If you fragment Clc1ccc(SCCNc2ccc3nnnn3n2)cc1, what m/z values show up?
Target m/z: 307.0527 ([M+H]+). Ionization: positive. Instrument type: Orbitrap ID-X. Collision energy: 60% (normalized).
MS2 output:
54.0335 22
80.0490 3
108.0024 8
120.0552 5
135.0258 2
136.0337 14
142.9712 100
171.0027 4
